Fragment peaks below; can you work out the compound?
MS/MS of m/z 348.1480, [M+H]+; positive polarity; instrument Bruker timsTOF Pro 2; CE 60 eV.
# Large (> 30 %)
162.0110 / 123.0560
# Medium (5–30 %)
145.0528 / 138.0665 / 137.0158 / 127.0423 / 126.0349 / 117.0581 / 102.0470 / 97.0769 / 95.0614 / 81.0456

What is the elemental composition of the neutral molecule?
C18H22ClN3O2
Structure, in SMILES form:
Cc1cc(C(=O)N2CC(c3ccccc3Cl)OCC2(C)C)n(C)n1
